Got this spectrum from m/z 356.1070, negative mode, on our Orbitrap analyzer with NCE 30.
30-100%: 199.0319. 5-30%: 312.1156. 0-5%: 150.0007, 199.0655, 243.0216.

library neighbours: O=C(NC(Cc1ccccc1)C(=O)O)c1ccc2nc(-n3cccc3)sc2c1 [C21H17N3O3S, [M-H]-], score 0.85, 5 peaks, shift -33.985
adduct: [M-H]-
neutral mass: 357.1147
formula: C18H19N3O3S
class: Amino acids, peptides, and analogues
smiles: CCC(C)C(NC(=O)c1ccc2nc(-n3cccc3)sc2c1)C(=O)O
